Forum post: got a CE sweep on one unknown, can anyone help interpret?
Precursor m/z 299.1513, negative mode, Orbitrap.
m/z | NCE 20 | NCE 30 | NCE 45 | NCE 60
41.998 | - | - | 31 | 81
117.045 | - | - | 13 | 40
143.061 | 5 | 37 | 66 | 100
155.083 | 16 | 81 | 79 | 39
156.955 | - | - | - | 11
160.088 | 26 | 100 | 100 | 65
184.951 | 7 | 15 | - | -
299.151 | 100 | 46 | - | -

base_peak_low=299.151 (C16H19N4O2-); base_peak_high=143.061 (C9H7N2-)
By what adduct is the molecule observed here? [M-H]-
Note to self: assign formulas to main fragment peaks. 160.088 C9H10N3-, 155.083 C7H11N2O2-, 143.061 C9H7N2-, 117.045 C7H5N2-, 41.998 CNO-
Which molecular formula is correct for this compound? C16H20N4O2
Give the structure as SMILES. CC(NC(=O)C1CCN(C)C(=O)C1)c1nc2ccccc2[nH]1
